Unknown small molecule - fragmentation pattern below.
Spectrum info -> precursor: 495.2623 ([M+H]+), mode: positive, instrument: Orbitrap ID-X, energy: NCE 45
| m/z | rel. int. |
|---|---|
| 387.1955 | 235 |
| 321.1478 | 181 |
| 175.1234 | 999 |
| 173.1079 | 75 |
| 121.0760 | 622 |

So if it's [M+H]+, the molecule itself is 495.2623 - 1.0073 = 494.2550 Da.
Candidates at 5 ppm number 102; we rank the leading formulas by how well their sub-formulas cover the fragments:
C22H35ClF4N6 +0.5 ppm, 100%
C26H39ClN2O5 +0.6 ppm, 100%
C25H31FN8O2 -0.8 ppm, 100%
C25H39N2O6P +0.9 ppm, 100%
C28H30N8O +1.5 ppm, 100%
Equal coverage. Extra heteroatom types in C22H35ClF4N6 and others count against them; C28H30N8O stands (+1.5 ppm, RDBE 18).
Major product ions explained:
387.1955 C22H23N6O+, loss of C6H8N2
321.1478 C17H17N6O+, loss of C11H14N2
175.1234 C11H15N2+, loss of C17H16N6O
173.1079 C11H13N2+, loss of C17H18N6O
121.0760 C7H9N2+, loss of C21H22N6O
Match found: C28H30N8O / C1CC(n2ncc3c(N4CCOCC4)nc(-c4ccc5[nH]ccc5c4)nc32)CCN1Cc1cccnc1
Alternative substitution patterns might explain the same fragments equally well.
